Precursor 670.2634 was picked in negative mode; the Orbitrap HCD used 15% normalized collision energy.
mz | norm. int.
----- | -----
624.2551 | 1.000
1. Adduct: [M+HCOO]-
2. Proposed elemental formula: C33H35N7O6
3. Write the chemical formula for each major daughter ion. 624.2551 C33H34N7O6-
4. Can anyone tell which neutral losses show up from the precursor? CH2O2 (formic acid from the adduct) to 624.2551
5. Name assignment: CHMFL-BMX-078
6. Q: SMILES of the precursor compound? C=CC(=O)Nc1cc(Nc2ncc(C(=O)Nc3cc(NC(=O)c4cc(OC)c(OC)c(OC)c4)ccc3C)c(NC)n2)ccc1C
